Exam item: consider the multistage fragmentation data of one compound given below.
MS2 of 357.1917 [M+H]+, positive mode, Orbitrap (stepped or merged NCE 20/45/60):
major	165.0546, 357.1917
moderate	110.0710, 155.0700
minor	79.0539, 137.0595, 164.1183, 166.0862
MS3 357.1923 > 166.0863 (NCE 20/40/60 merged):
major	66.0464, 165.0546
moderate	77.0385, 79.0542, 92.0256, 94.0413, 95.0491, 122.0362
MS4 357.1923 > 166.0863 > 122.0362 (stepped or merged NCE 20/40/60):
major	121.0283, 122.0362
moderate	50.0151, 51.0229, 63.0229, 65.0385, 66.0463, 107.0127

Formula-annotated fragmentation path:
C19H25N4O3+ -(C10H13N3O)-> C9H12NO2+ -(C2H6N)-> C7H6O2+
Question: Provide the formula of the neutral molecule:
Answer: C19H24N4O3
Question: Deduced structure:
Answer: C1CN(C(=O)c2ccc(OC)c(OC)c2)CCC1Nc1ccnc(C)n1
